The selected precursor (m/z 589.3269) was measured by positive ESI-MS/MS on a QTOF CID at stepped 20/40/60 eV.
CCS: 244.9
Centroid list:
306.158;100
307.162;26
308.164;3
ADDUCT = [2M+Na]+
FORMULA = C17H21N3O
